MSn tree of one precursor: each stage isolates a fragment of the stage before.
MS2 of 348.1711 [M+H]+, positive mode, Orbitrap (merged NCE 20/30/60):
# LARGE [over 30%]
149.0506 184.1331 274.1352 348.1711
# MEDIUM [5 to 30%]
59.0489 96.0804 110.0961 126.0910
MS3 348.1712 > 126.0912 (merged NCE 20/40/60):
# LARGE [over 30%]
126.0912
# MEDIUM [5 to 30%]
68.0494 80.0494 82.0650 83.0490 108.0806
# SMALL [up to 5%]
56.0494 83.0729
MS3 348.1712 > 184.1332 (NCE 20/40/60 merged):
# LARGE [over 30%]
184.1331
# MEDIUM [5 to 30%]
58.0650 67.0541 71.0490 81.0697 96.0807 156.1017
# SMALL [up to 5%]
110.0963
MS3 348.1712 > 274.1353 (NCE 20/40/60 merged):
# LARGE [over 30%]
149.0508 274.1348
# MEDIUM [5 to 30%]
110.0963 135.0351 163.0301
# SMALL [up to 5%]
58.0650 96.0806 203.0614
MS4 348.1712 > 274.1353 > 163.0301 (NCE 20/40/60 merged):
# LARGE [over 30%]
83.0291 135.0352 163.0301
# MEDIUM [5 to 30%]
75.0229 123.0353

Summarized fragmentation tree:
C18H23FN3O3+ -(C11H11FN2O2)-> C7H12NO+
C18H23FN3O3+ -(C8H5FN2O)-> C10H18NO2+
C18H23FN3O3+ -(C3H6O2)-> C15H17FN3O+ -(C7H13N)-> C8H4FN2O+
Neutral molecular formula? C18H22FN3O3. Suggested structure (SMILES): CCOCC(=O)N1CCCC(Cc2nc(-c3ccccc3F)no2)C1.
